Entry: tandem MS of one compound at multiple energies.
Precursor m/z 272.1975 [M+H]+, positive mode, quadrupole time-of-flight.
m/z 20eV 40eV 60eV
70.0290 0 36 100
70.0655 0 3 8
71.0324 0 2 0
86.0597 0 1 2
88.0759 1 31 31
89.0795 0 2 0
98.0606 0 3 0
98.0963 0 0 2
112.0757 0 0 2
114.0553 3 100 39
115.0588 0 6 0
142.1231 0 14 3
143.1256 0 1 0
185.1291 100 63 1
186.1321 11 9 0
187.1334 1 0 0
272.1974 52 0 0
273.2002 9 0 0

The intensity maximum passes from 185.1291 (C9H17N2O2+) at low energy to 70.0290 (C3H4NO+) at high energy.
Peak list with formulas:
185.1291 C9H17N2O2+, 142.1231 C8H16NO+, 114.0553 C5H8NO2+, 88.0759 C4H10NO+, 70.0290 C3H4NO+
Assigned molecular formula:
C13H25N3O3
Propose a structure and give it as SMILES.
C1COCCN1C(=O)NC(C)C(C)N1CCOCC1
